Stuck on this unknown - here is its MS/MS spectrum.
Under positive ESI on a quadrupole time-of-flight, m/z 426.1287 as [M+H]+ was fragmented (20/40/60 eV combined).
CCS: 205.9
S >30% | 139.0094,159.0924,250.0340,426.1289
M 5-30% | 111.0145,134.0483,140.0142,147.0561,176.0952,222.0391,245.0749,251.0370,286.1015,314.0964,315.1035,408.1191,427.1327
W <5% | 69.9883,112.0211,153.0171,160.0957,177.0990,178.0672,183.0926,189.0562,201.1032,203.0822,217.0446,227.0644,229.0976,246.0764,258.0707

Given [M+H]+, one obtains M = 426.1287 - 1.0073 = 425.1214 Da.
Of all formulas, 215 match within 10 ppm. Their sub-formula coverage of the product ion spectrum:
C14H22ClF2N7O2S +0.5 ppm, 96%
C20H14F3N7O +0.5 ppm, 97%
C22H20FN3O3S +1.1 ppm, 96%
C19H21F2N3O4S -1.6 ppm, 98%
In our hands C22H20FN3O3S and C19H21F2N3O4S covered the product ions equally; we went with C22H20FN3O3S (+1.1 ppm, RDBE 14).
MS2 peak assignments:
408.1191 C22H19FN3O2S+, loss of water (H2O)
250.0340 C12H9FNO2S+, loss of C10H12N2O
222.0391 C11H9FNOS+, loss of C11H12N2O2
Pretty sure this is Cc1nc(COc2ccc(F)cc2)sc1C(=O)Nc1ccccc1N1CCCC1=O - formula checks out as C22H20FN3O3S.
